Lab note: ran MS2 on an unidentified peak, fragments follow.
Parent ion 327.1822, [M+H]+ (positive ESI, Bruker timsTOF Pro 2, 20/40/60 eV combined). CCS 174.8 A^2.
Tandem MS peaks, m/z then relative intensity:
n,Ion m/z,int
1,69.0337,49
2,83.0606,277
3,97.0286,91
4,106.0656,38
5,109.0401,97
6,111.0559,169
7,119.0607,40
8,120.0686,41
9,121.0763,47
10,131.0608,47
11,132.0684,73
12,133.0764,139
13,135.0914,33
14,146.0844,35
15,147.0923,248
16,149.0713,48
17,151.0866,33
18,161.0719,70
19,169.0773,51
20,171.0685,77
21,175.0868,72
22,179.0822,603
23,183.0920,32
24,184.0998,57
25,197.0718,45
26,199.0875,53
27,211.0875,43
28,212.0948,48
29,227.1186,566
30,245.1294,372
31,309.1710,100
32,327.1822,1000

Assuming [M+H]+, subtracting the adduct gives 327.1822 - 1.0073 = 326.1749 Da for the neutral.
Candidates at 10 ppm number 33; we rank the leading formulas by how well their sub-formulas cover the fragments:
C18H22N4O2 +2.0 ppm, 100%
C11H19FN10O +6.7 ppm, 71%
C13H23ClN8 +4.6 ppm, 68%
Highest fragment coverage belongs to C18H22N4O2, which deviates by +2.0 ppm and has RDBE 10.
Peak-by-peak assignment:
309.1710 C18H21N4O+, loss of water (H2O)
245.1294 C14H17N2O2+, loss of C4H6N2
227.1186 C14H15N2O+, loss of C4H8N2O
179.0822 C9H11N2O2+, loss of C9H12N2
147.0923 C9H11N2+, loss of C9H12N2O2
133.0764 C8H9N2+, loss of C10H14N2O2
111.0559 C5H7N2O+, loss of C13H16N2O
109.0401 C5H5N2O+, loss of C13H18N2O
83.0606 C4H7N2+, loss of C14H16N2O2
Parts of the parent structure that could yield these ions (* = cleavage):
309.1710 *CCC(C(=O)N1CCN(C)c2ccccc21)C(*)c1nccn1C
245.1294 *C1OCCC1C(=O)N1CCN(C)c2ccccc21
179.0822 *C(=O)C1CCOC1c1nccn1C
147.0923 *N1CCN(C)c2ccccc21
In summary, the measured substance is CN1CCN(C(=O)C2CCOC2c2nccn2C)c2ccccc21, of composition C18H22N4O2.
